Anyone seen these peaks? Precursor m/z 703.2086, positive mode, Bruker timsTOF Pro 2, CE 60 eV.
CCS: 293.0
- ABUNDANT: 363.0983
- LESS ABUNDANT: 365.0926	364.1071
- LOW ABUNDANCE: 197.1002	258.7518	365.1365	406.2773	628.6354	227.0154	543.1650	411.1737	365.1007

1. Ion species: [2M+Na]+
2. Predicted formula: C18H17ClN4O
3. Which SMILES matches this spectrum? Cc1ccn2ncc(C(=O)NC3CC(c4cccc(Cl)c4)C3)c2n1
